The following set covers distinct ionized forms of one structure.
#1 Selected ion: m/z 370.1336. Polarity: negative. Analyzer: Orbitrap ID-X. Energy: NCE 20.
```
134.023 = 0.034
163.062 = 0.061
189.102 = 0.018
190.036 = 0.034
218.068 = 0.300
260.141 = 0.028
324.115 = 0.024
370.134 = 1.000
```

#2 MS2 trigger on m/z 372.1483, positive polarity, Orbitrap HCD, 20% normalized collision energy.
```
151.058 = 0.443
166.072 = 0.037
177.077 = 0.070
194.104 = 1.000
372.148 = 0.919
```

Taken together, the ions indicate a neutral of 371.1409 from 370.1336 as [M-H]-, 371.1410 from 372.1483 as [M+H]+.
Assigned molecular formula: C18H21N5O2S
Main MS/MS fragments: from the [M-H]- precursor, 218.068 C9H8N5O2-; 190.036 C7H4N5O2-; 163.062 C7H7N4O-; 134.023 C5H2N4O-
Write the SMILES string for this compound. CCOc1nccn2c(CNC(=O)C3(c4cccs4)CCCC3)nnc12
